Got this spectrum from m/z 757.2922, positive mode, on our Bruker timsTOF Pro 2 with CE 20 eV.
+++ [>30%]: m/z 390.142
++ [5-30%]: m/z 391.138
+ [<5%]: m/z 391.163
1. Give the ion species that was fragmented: [2M+Na]+
2. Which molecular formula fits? C18H20F3N3O2
3. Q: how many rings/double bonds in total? 9
